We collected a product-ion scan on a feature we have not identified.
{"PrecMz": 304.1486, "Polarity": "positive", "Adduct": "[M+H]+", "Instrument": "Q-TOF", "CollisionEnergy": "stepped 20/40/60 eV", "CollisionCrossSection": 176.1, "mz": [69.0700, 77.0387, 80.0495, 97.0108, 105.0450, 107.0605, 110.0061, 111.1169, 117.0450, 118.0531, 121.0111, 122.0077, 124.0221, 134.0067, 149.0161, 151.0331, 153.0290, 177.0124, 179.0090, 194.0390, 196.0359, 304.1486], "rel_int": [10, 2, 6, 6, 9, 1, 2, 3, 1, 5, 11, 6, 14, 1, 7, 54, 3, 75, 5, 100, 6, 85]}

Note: [M+H]+ assumed; M = 304.1486 - 1.0073 = 303.1413 Da.
10 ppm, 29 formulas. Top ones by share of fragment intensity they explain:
C11H24F2NO4P +0.7 ppm, 74%
C16H21N3OS +2.6 ppm, 94%
C15H23ClFNO2 +3.9 ppm, 76%
C14H23FNO3P +4.5 ppm, 76%
C13H19F2N3O3 +6.2 ppm, 67%
Since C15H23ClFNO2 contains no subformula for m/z 124.0221, and C16H21N3OS yields C6H6NS+, the latter is preferred.
Best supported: C16H21N3OS, mass error +2.6 ppm, RDBE 8.
Interpretation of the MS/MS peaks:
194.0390 C8H8N3OS+, loss of C8H14
177.0124 C8H5N2OS+, loss of C8H17N
151.0331 C7H7N2S+, loss of C9H15NO
124.0221 C6H6NS+, loss of C10H16N2O
69.0700 C5H9+, loss of C11H13N3OS
Proposed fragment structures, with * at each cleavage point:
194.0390 *NC(=O)c1ccc(-c2cc[nH]n2)s1
177.0124 *C(=O)c1ccc(-c2cc[nH]n2)s1
151.0331 *c1ccc(-c2cc[nH]n2)s1
Taken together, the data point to CC1CCC(NC(=O)c2ccc(-c3cc[nH]n3)s2)C(C)C1 (C16H21N3OS).
